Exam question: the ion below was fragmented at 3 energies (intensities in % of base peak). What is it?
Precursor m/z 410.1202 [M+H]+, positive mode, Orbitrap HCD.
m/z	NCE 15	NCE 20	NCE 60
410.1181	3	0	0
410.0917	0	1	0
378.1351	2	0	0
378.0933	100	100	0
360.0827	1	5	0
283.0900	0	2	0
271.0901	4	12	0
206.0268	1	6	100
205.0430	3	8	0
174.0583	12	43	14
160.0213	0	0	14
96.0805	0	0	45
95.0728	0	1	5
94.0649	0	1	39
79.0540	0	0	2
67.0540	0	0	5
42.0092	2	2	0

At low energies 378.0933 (C17H20N3O3S2+) dominates the spectrum; 206.0268 (C10H8NO2S+) does so at high energies.
Question: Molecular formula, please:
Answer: C18H23N3O4S2
Question: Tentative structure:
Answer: COC1(CNC(=O)c2csc(-c3ccccc3)n2)CCN(S(C)(=O)=O)CC1
